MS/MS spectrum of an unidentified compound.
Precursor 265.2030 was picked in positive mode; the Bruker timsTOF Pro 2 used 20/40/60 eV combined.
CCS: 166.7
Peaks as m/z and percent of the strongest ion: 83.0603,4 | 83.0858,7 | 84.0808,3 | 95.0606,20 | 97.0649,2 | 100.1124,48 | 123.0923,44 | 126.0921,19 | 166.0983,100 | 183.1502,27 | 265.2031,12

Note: [M+H]+ assumed; M = 265.2030 - 1.0073 = 264.1957 Da.
At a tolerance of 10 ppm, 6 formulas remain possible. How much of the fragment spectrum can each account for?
C11H25FN4O2 -1.6 ppm, 21%
C14H24N4O +2.7 ppm, 98%
C12H29N2O2P -3.6 ppm, 21%
C13H29ClN2O -4.2 ppm, 18%
C7H21FN10 +8.5 ppm, 21%
For C14H24N4O, m/z 166.0983 corresponds to C8H12N3O+; C7H21FN10 offers no such fragment.
Highest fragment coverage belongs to C14H24N4O, which deviates by +2.7 ppm and has RDBE 5.
Explaining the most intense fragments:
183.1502 C10H19N2O+, loss of C4H6N2
166.0983 C8H12N3O+, loss of C6H13N
126.0921 C7H12NO+, loss of C7H13N3
123.0923 C7H11N2+, loss of C7H14N2O
100.1124 C6H14N+, loss of C8H11N3O
95.0606 C5H7N2+, loss of C9H18N2O
83.0858 C6H11+, loss of C8H14N4O
83.0603 C4H7N2+, loss of C10H18N2O
Substructure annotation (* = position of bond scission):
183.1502 *CCCNC(=O)N1CCC(C)(C)C1
166.0983 *C(=O)NCCCn1cc(C)cn1
126.0921 *C(=O)N1CCC(C)(C)C1
123.0923 *CCCn1cc(C)cn1
These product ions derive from Cc1cnn(CCCNC(=O)N2CCC(C)(C)C2)c1, molecular formula C14H24N4O.
